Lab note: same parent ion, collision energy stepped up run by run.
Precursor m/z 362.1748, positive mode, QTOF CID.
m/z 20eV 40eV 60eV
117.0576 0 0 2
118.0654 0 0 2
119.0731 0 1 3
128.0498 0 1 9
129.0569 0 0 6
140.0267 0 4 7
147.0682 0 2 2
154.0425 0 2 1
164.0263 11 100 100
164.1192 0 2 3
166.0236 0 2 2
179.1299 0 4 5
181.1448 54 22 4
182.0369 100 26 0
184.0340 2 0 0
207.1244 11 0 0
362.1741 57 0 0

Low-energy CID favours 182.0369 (C9H9ClNO+), whereas high-energy CID favours 164.0263 (C9H7ClN+).
Question: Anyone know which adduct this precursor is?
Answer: [M+H]+
Question: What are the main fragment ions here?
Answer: 207.1244 C10H15N4O+; 182.0369 C9H9ClNO+; 181.1448 C9H17N4+; 164.0263 C9H7ClN+
Question: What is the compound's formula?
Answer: C18H24ClN5O
Question: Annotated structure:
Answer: CCNc1ccc(Cl)cc1C(=O)N1CCC(c2n[nH]c(CC)n2)CC1
